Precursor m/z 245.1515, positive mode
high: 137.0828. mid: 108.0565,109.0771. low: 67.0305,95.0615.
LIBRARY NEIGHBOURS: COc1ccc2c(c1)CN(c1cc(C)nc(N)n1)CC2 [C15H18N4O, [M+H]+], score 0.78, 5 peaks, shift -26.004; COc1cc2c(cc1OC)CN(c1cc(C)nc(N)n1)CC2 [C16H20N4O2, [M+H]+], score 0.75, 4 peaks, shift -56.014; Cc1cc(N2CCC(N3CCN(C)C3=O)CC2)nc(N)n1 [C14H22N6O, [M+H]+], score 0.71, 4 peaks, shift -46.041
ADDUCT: [M+H]+
NEUTRAL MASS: 244.1436
FORMULA: C12H16N6
PRECURSOR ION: C12H17N6+
RDBE: 8
GROUPS: imidazole; pyrimidine
NAME: 4-methyl-6-{1-methyl-1H,4H,5H,6H,7H-imidazo[4,5-c]pyridin-5-yl}pyrimidin-2-amine
SMILES: c1(N2CCc3c(ncn3C)C2)cc(C)nc(N)n1
INSTRUMENT: Bruker timsTOF Pro 2
COLLISION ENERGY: 40 eV
CCS: 159.9
